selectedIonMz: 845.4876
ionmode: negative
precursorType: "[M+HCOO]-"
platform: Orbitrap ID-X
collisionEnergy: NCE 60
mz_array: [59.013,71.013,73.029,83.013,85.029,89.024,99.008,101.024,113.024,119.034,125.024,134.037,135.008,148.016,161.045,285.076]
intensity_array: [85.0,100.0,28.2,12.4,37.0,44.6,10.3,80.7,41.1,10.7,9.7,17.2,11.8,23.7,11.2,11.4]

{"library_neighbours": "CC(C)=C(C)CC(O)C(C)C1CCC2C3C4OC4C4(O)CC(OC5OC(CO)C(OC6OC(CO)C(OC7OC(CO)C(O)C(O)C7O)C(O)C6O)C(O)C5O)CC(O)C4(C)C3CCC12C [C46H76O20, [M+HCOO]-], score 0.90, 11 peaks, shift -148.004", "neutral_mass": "800.4922", "formula": "C42H72O14", "precursor_ion": "C43H73O16-", "fragments": "113.024 C5H5O3-; 101.024 C4H5O3-; 89.024 C3H5O3-; 85.029 C4H5O2-; 83.013 C4H3O2-; 73.029 C3H5O2-; 71.013 C3H3O2-; 59.013 C2H3O2-", "diagnostic_ions": "113.024 = hexuronic-acid or hexose ring fragment, 59.013 = acetate or sugar cross-ring ion", "class": "Lipids and lipid-like molecules > Steroids and steroid derivatives", "smiles": "CC(CCC(OC1OC(COC2OC(CO)C(O)C(O)C2O)C(O)C(O)C1O)C(C)(C)O)C1CCC2(C)C3CC=C4C(CCC(O)C4(C)C)C3(C)C(O)CC12C", "name": "Mogroside IIA1"}
